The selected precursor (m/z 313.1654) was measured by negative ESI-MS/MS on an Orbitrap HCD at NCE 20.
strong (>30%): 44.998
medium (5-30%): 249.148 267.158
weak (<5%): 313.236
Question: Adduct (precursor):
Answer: [M+HCOO]-
Question: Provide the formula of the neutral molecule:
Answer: C15H24O4
Question: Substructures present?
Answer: alcohol; epoxide
Question: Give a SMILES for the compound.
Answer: C1C(O)C(C)C2(CC(O)C3(C)OC3C2O)C1C(=C)C
